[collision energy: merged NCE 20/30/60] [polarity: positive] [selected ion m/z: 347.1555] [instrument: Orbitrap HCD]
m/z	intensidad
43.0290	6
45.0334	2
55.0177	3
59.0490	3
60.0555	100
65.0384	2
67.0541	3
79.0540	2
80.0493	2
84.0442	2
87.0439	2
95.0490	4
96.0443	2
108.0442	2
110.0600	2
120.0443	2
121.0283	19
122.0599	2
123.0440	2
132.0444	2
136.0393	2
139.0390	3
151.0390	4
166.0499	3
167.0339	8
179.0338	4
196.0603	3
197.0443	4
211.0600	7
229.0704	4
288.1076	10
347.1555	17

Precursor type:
[M+H]+
So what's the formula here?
C13H22N4O7
Structure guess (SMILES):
COC(C(O)CO)C1OC(C(=O)O)=CC(N=C(N)N)C1NC(C)=O
Compound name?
Laninamivir
